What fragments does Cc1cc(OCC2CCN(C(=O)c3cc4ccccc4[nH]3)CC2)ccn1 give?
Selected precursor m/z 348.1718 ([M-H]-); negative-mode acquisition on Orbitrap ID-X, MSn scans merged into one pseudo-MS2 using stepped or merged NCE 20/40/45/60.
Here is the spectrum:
66.0348	7
67.0063	5
68.0141	6
93.0220	6
108.0453	100
116.0505	3
207.0925	9
348.1714	21
